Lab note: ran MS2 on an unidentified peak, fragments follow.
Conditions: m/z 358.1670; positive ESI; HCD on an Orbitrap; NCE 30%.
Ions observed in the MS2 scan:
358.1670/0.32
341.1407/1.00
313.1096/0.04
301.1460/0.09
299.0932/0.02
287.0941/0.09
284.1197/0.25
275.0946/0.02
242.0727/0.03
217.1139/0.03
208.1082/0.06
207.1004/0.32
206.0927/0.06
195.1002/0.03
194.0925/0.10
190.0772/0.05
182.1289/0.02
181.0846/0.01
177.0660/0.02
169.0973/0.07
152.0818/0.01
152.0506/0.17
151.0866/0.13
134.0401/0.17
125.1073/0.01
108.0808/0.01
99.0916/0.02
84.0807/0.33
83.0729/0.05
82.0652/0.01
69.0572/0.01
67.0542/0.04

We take [M+H]+, so the intact neutral weighs 358.1670 - 1.0073 = 357.1597 Da.
How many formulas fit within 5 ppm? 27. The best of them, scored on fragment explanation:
C11H28N5O4PS -0.7 ppm, 81%
C18H20FN5O2 -1.1 ppm, 99%
C9H22F2N9O2P -1.4 ppm, 86%
C10H22ClF2N9O -1.9 ppm, 77%
C19H24N3O2P -2.5 ppm, 87%
m/z 134.0401 -> C8H5FN+ (from C18H20FN5O2); no match within C19H24N3O2P.
Chosen: C18H20FN5O2. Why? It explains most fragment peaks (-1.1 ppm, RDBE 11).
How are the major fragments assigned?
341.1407 C18H18FN4O2+, loss of ammonia (H3N)
284.1197 C16H15FN3O+, loss of C2H6N2O
207.1004 C10H13N3O2+, loss of C8H8FN2
134.0401 C8H5FN+, loss of C10H16N4O2
84.0807 C5H10N+, loss of C13H11FN4O2; tetrahydropyridinium (piperidine type)
Each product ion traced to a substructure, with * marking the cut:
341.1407 *C1CCCN(c2cc(=O)n(C)c(=O)n2Cc2cc(F)ccc2C#N)C1
207.1004 *C1CCCN(c2cc(=O)n(C)c(=O)n2*)C1
134.0401 *Cc1cc(F)ccc1C#N
The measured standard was Trelagliptin (C18H20FN5O2), SMILES Cn1c(=O)cc(N2CCCC(N)C2)n(Cc2cc(F)ccc2C#N)c1=O.
